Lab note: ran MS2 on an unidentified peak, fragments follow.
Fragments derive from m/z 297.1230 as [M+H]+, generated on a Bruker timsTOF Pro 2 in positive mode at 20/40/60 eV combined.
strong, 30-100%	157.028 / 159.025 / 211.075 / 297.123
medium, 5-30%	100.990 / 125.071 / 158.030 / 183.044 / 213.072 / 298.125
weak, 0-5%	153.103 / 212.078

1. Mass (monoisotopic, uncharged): 296.1152
2. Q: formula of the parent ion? C12H18ClN6O+
3. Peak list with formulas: 211.075 C9H12ClN4+, 183.044 C7H8ClN4+, 157.028 C5H6ClN4+, 153.103 C8H13N2O+, 125.071 C6H9N2O+
4. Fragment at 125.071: C6H9N2O+
5. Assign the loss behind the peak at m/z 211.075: C3H6N2O
6. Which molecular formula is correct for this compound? C12H17ClN6O
7. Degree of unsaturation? 7
8. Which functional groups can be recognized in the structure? urea; piperidine; pyrimidine; aryl chloride
9. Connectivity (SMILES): Nc1ncnc(N2CCC(N3CCNC3=O)CC2)c1Cl
